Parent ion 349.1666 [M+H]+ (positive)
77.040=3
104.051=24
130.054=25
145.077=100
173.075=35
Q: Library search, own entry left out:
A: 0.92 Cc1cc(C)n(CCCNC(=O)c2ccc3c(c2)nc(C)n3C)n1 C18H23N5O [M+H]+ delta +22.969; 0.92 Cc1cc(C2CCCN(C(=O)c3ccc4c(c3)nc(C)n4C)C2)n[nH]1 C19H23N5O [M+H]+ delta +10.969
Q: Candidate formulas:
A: C20H20N4O2 (+2.0 ppm), C16H25FO7 (+2.6 ppm), C12H24N6O4S (+3.9 ppm), C15H20F4N4O (+5.7 ppm), C17H30ClO3P (-8.0 ppm); 63 CHNOPSFCl formulas within 10 ppm
Q: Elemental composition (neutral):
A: C20H20N4O2
Q: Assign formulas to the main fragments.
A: 145.077 C9H9N2+; 130.054 C8H6N2+; 104.051 C7H6N+; 77.040 C6H5+
Q: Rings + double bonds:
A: 13
Q: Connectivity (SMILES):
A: Cc1nc2cc(C(=O)Nc3ccccc3N3CCCC3=O)ccc2n1C
Q: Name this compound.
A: 1,2-dimethyl-N-[2-(2-oxopyrrolidin-1-yl)phenyl]-1H-1,3-benzodiazole-5-carboxamide
Q: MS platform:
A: Bruker timsTOF Pro 2
Q: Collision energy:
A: 60 eV
Q: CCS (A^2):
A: 187.9
